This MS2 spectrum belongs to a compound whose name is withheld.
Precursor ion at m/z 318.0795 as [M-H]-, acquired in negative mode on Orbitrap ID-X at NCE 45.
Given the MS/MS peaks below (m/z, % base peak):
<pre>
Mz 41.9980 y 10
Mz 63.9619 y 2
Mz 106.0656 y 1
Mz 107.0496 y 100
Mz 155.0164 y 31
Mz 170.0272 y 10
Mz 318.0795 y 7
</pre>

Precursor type [M-H]-; M(neutral) = 318.0795 + 1.0073 = 319.0868 Da.
30 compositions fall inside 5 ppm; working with C16H17NO4S (-3.3 ppm; RDBE 9).
Given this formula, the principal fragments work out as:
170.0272 C7H8NO2S-, loss of C9H8O2
155.0164 C7H7O2S-, loss of C9H9NO2
107.0496 C7H7O-, loss of C9H9NO3S
41.9980 CNO-, loss of C15H16O3S; cyanate
Fragment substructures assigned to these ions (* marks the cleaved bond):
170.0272 *NS(=O)(=O)c1ccc(C)cc1
155.0164 *S(=O)(=O)c1ccc(C)cc1
107.0496 *Oc1ccccc1C
Everything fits 4-methyl-N-[(2-methylphenoxy)acetyl]benzenesulfonamide, C16H17NO4S, SMILES Cc1ccc(S(=O)(=O)NC(=O)COc2ccccc2C)cc1.
